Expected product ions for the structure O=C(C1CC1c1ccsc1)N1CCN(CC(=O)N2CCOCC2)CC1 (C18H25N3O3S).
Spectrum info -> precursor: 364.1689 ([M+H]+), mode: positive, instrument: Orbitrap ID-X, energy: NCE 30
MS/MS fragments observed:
99.092,34.1
139.051,4.4
151.021,40.4
167.046,4.8
194.064,5.4
214.155,61.9
249.106,100.0
364.168,6.4
